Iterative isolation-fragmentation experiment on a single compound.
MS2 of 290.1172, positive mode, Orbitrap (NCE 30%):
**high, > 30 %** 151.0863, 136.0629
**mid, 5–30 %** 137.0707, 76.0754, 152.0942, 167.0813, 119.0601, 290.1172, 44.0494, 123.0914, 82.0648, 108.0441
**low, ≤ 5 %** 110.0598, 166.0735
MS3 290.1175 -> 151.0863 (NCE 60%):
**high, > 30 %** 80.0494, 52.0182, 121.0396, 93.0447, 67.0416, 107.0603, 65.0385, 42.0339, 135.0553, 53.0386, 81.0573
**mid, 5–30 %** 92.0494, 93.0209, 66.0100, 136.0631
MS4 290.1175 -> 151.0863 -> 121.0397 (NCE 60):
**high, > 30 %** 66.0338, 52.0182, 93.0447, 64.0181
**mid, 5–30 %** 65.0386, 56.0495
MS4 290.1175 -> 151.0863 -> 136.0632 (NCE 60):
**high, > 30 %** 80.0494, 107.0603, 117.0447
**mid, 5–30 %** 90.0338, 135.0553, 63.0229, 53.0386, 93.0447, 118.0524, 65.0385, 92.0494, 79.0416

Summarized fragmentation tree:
C11H20N3O4S+ -(C3H9NO3S)-> C8H11N2O+ -(C2H6)-> C6H5N2O+
C11H20N3O4S+ -(C3H9NO3S)-> C8H11N2O+ -(CH3)-> C7H8N2O+
Adduct: [M+H]+
Formula: C11H19N3O4S
Smiles: CCNS(=O)(=O)c1cc(OC)ncc1NCCOC
